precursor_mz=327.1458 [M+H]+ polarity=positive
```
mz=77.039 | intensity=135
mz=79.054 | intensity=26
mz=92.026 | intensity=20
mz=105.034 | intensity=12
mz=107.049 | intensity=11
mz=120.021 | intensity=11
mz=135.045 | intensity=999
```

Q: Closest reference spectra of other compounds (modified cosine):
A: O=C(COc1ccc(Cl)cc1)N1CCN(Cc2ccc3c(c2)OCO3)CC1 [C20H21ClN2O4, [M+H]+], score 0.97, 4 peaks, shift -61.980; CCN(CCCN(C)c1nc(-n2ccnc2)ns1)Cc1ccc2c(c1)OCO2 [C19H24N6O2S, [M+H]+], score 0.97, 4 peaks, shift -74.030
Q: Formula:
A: C17H18N4O3
Q: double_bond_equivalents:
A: 11
Q: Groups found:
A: amide; methoxy; benzene ring; piperazine
Q: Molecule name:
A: 2-[4-(2-methoxybenzoyl)piperazine-1-carbonyl]pyrazine
Q: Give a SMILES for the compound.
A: c1(OC)ccccc1C(=O)N1CCN(C(=O)c2cnccn2)CC1
Q: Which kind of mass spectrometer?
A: Bruker timsTOF Pro 2
Q: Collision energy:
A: 40 eV
Q: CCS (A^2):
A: 176.2
